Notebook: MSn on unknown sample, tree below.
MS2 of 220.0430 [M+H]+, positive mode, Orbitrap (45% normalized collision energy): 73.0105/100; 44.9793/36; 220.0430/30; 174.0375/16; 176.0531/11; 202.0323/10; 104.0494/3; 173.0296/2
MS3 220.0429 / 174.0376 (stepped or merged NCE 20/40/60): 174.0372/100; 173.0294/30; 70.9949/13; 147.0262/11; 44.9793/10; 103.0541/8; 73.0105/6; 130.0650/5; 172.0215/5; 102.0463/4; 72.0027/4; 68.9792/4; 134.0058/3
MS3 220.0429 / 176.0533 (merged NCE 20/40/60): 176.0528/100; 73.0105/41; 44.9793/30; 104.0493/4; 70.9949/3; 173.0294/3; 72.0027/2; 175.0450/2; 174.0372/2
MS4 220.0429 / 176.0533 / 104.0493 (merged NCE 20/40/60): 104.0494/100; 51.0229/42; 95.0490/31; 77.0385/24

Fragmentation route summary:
C11H10NO2S+, minus CH2O2 gives C10H8NS+
C11H10NO2S+, minus CO2 gives C10H10NS+
Question: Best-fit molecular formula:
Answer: C11H9NO2S
Question: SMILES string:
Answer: Cc1cnc(-c2cccc(C(=O)O)c2)s1
